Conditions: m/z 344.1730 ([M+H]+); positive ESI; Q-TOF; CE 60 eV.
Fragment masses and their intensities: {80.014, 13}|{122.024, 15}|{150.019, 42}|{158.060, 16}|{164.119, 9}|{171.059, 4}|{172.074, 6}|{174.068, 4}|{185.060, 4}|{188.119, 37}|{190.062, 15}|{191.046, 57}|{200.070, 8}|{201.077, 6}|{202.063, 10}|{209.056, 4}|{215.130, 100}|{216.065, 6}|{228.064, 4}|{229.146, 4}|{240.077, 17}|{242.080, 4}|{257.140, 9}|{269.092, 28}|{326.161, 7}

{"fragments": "326.161 C17H20N5O2+, 191.046 C9H7N2O3+, 190.062 C9H8N3O2+, 164.119 C9H14N3+", "neutral_losses": "H2O (water) to 326.161", "formula": "C17H21N5O3", "smiles": "Cc1oc2ncn(C)c(=O)c2c1C(=O)Nc1cc(CC(C)(C)C)n[nH]1", "name": "N-[3-(2,2-dimethylpropyl)-1H-pyrazol-5-yl]-3,6-dimethyl-4-oxo-3H,4H-furo[2,3-d]pyrimidine-5-carboxamide"}
